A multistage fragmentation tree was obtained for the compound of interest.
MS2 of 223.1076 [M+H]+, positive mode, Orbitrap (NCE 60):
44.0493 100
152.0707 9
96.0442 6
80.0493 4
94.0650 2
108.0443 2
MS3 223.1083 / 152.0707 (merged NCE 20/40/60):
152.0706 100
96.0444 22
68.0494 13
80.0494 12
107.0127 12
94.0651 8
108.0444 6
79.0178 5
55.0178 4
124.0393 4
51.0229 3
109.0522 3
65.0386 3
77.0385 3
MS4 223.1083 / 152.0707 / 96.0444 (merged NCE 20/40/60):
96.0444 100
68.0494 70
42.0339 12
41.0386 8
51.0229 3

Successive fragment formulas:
C11H15N2O3+, minus C3H5NO gives C8H10NO2+, minus C3H4O gives C5H6NO+
1. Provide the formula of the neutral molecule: C11H14N2O3
2. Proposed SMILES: CNCC(=O)Nc1ccc2c(c1)OCCO2
3. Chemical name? N-(2,3-dihydro-1,4-benzodioxin-6-yl)-2-(methylamino)acetamide
